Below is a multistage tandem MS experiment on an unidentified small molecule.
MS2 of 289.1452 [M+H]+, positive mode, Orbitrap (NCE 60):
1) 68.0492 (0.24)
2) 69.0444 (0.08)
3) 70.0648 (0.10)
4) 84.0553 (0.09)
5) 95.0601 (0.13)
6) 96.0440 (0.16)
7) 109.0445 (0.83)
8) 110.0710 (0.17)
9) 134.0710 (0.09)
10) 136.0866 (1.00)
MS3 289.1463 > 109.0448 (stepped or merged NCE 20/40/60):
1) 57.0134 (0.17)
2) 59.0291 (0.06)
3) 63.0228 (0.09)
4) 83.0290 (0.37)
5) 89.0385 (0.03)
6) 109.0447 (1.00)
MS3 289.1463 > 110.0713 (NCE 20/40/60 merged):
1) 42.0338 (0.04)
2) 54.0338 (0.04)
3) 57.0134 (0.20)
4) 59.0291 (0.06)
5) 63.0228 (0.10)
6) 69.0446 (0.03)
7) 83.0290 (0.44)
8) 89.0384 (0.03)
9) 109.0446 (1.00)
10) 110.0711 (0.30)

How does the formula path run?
C15H18FN4O+ -(C8H12N4O)-> C7H6F+
C15H18FN4O+ -(C10H10FNO)-> C5H8N3+
{"formula": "C15H17FN4O", "smiles": "Cc1nc2n(n1)CC(NC(=O)Cc1ccc(F)cc1)CC2"}
